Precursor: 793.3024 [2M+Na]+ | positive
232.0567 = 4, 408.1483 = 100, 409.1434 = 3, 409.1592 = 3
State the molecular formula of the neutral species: C19H23N5O2S. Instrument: Bruker timsTOF Pro 2. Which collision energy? 60 eV.
